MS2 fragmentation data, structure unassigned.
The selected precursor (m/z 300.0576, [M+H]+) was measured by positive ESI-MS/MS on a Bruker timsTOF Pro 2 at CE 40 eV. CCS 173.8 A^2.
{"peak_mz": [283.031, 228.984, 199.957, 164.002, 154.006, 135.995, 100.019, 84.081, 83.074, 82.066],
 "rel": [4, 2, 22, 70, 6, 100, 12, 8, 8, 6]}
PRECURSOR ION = C12H15ClN3O2S+
FORMULA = C12H14ClN3O2S
RDBE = 7
SMILES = N#Cc1ccc(S(=O)(=O)N2CCCC2CN)cc1Cl
